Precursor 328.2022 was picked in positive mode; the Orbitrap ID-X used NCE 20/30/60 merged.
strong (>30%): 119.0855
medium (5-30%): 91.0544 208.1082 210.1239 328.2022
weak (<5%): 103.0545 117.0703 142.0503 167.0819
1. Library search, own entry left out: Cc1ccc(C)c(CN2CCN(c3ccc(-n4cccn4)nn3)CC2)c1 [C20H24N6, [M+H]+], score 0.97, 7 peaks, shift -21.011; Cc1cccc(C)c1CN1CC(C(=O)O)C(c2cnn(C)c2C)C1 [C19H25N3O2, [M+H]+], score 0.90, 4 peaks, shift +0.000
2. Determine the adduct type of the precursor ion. [M+H]+
3. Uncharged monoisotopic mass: 327.1947
4. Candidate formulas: C19H25N3O2 (+0.8 ppm), C13H31Cl2N5 (-2.2 ppm), C16H26FN3O3 (-2.7 ppm), C14H26ClN7 (+3.4 ppm); 15 CHNOPSFCl formulas within 5 ppm
5. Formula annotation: C19H25N3O2
6. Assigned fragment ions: 208.1082 C10H14N3O2+, 119.0855 C9H11+, 91.0544 C7H7+
7. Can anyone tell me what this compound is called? 1-(2,5-DIMETHYL-1,3-OXAZOLE-4-CARBONYL)-4-[(3,4-DIMETHYLPHENYL)METHYL]PIPERAZINE
8. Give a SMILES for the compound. Cc1nc(C(=O)N2CCN(Cc3ccc(C)c(C)c3)CC2)c(C)o1
